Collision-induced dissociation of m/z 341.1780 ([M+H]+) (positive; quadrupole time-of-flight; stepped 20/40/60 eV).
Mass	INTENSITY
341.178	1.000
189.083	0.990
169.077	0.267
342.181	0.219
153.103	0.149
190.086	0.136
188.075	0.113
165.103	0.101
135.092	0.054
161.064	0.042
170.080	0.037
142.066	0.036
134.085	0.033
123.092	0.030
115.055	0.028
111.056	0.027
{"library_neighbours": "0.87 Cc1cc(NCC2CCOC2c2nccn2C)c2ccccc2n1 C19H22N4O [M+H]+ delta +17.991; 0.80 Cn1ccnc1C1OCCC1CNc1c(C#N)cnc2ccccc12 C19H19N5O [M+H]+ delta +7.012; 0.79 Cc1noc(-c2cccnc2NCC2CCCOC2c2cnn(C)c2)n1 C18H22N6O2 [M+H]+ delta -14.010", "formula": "C19H21FN4O", "precursor_ion": "C19H22FN4O+", "fragments": "189.083 C11H10FN2+, 188.075 C11H9FN2+, 165.103 C9H13N2O+, 161.064 C10H8FN+, 153.103 C8H13N2O+", "rdbe": "11", "smiles": "Cc1cc(NCC2CCOC2c2nccn2C)c2cccc(F)c2n1"}
